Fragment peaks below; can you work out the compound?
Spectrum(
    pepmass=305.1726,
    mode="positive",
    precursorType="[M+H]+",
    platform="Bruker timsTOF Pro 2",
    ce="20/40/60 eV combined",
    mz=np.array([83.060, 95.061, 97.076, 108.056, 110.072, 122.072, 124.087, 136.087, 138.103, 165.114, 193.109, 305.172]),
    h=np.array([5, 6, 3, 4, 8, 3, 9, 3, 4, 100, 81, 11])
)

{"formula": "C14H20N6O2", "smiles": "c1c(N2CCN(Cc3nc(CCC)no3)CC2=O)cnn1C"}
